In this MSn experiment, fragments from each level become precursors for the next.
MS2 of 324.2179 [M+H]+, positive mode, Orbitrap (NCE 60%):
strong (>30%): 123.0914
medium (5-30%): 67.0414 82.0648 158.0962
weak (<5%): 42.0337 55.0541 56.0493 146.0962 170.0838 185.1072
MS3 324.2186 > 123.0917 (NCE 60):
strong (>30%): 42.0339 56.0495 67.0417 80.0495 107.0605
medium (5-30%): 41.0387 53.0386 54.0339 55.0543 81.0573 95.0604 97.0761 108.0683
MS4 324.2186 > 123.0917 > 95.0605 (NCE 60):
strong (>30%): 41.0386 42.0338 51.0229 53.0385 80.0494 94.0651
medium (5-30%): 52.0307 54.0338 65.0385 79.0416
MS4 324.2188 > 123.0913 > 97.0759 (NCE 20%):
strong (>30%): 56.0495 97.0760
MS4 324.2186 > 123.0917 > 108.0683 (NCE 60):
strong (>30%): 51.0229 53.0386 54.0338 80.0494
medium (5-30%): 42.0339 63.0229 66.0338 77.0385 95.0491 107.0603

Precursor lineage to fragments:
C19H26N5+ -(C12H15N3)-> C7H11N2+ -(C2H4)-> C5H7N2+
C19H26N5+ -(C12H15N3)-> C7H11N2+ -(C2H2)-> C5H9N2+
C19H26N5+ -(C12H15N3)-> C7H11N2+ -(CH3)-> C6H8N2+
Formula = C19H25N5
Smiles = Cc1ccc(C)c(-n2ncc(NC(C)c3cc(C)n(C)n3)c2C)c1
